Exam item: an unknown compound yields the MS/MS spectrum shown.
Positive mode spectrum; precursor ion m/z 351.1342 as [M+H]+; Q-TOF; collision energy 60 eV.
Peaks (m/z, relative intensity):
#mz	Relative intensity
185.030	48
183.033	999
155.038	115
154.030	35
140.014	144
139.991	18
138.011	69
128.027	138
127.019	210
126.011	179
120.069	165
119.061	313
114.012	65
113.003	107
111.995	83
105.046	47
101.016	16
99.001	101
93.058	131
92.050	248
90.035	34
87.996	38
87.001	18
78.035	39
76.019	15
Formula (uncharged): C15H19ClN6O2. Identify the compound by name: 5-chloro-6-(dimethylamino)-N-{[(2R,5S)-5-(1H-1,2,4-triazol-5-yl)oxolan-2-yl]methyl}pyridine-3-carboxamide. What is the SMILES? CN(C)c1ncc(C(=O)NCC2CCC(c3ncn[nH]3)O2)cc1Cl.
